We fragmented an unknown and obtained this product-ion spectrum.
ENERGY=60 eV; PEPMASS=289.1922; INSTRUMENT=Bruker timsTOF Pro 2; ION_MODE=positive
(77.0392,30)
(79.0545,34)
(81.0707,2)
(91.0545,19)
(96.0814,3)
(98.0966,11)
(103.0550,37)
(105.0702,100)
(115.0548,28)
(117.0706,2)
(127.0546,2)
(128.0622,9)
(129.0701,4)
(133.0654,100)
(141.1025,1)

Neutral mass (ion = [M+H]+): 289.1922 - 1.0073 = 288.1849 Da.
Even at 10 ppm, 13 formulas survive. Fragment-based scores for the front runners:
C10H24N8S +1.6 ppm, 52%
C17H24N2O2 +4.0 ppm, 100%
C12H22F2N6 -8.6 ppm, 56%
C10H21FN8O +9.3 ppm, 54%
C22H24 -10.0 ppm, 70%
m/z 133.0654 fits C17H24N2O2 (as C9H9O+) and rules out C22H24.
The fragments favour C17H24N2O2 (+4.0 ppm; RDBE 7).
Given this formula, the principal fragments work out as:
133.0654 C9H9O+, loss of C8H16N2O
105.0702 C8H9+, loss of C9H16N2O2
103.0550 C8H7+, loss of C9H18N2O2
79.0545 C6H7+, loss of C11H18N2O2
77.0392 C6H5+, loss of C11H20N2O2; phenyl
Pieces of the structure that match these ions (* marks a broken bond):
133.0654 *C1OCCc2ccccc21
105.0702 *CCc1ccccc1*
103.0550 *CCc1ccccc1*
79.0545 *c1ccccc1*
It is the C17H24N2O2 compound drawn as NCC1CCCCN1C(=O)CC1OCCc2ccccc21.
